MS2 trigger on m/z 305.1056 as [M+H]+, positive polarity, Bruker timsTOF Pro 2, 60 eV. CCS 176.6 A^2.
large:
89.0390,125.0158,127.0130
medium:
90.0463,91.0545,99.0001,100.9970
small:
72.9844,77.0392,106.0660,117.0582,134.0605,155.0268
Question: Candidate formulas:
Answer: C8H19Cl2FN6O (+0.6 ppm), C16H17ClN2O2 (+1.5 ppm), C13H21Cl2F3 (+3.6 ppm), C11H14F6N2O (-8.9 ppm); 55 CHNOPSFCl formulas within 10 ppm
Question: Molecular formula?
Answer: C16H17ClN2O2
Question: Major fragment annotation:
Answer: 125.0158 C7H6Cl+; 99.0001 C5H4Cl+; 91.0545 C7H7+; 90.0463 C7H6+; 89.0390 C7H5+
Question: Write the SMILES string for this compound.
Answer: COc1ccc(Cl)cc1CNc1ccc(C(N)=O)c(C)c1
Question: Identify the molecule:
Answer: 4-{[(5-chloro-2-methoxyphenyl)methyl]amino}-2-methylbenzamide
